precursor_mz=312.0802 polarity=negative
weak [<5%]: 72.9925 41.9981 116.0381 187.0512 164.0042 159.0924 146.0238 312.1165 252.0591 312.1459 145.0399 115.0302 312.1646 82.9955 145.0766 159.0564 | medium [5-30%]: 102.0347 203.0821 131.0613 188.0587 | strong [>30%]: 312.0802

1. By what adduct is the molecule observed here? [M-H]-
2. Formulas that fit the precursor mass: C16H15N3O2S (-3.3 ppm), C10H14F3N3O5 (-3.4 ppm), C9H20N3O5PS (+4.3 ppm), C13H17Cl2N5 (+4.4 ppm); 26 CHNOPSFCl formulas within 5 ppm
3. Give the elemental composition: C16H15N3O2S
4. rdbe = 11
5. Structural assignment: CN(C)c1ccc(C(=O)Nc2cc(-c3cccs3)no2)cc1
6. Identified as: 4-(DIMETHYLAMINO)-N-[3-(THIOPHEN-2-YL)-1,2-OXAZOL-5-YL]BENZAMIDE
7. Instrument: Orbitrap ID-X, MSn scans merged into one pseudo-MS2
8. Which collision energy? stepped or merged NCE 20/40/45/60
